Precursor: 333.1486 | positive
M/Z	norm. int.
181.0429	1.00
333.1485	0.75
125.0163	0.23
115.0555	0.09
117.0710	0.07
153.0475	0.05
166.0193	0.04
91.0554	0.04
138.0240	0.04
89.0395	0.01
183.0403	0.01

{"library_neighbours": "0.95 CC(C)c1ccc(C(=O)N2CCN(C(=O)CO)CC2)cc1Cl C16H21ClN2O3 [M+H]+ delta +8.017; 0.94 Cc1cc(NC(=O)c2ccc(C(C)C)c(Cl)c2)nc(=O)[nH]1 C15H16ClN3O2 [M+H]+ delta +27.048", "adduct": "[M+H]+", "formula": "C17H21ClN4O", "fragments": "181.0429 C10H10ClO+; 153.0475 C9H10Cl+; 125.0163 C7H6Cl+; 117.0710 C9H9+; 115.0555 C9H7+", "groups": "amide; benzene ring; piperidine; aryl chloride", "smiles": "CC(C)c1ccc(C(=O)N2CCCC(c3nnc[nH]3)C2)cc1Cl", "instrument": "Bruker timsTOF Pro 2", "collision_energy": "20/40/60 eV combined", "ccs": "183.8"}
